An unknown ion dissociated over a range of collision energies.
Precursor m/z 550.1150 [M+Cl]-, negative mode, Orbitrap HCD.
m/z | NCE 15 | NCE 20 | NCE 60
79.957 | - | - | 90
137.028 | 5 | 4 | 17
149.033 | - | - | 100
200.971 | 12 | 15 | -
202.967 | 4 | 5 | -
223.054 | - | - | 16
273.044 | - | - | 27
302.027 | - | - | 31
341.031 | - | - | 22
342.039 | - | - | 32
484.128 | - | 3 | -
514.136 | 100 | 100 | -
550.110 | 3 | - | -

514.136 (C21H23F3N5O5S-) is most intense at low collision energy but is overtaken by 149.033 (C5H4F3N2-) at high collision energy.
Question: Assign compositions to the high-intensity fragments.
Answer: 514.136 C21H23F3N5O5S-, 149.033 C5H4F3N2-, 79.957 O3S-
Question: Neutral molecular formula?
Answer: C21H24F3N5O5S
Question: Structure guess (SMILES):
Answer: Cc1[nH]nc(C(F)(F)F)c1Cc1sc2c(c1C(=O)N1CC(C)(O)CO1)c(=O)n(C)c(=O)n2C(C)C
